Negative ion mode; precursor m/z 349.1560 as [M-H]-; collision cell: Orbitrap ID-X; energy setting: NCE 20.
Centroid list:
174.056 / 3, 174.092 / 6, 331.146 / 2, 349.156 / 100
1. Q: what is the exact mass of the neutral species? 350.1630
2. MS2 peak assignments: 174.092 C11H12NO-; 174.056 C10H8NO2-
3. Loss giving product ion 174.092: C10H9NO2
4. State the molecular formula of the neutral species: C21H22N2O3
5. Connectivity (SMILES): N1(C(=O)CCc2ccccc2C(N)=O)Cc2ccc(O)cc2C2(CC2)C1
